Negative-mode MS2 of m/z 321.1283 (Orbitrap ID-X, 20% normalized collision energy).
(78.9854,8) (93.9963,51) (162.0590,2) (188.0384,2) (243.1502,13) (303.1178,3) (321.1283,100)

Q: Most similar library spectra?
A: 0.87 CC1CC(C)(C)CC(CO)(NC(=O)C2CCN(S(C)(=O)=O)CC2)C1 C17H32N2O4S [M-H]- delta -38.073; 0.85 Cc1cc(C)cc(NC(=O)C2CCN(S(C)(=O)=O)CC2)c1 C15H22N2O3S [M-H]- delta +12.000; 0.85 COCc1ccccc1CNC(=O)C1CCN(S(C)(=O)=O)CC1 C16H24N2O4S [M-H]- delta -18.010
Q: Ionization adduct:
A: [M-H]-
Q: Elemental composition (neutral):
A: C16H22N2O3S
Q: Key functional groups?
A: amide, sulfonamide, benzene ring, piperidine
Q: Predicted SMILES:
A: CS(=O)(=O)N1CCC(C(=O)NC2(c3ccccc3)CC2)CC1
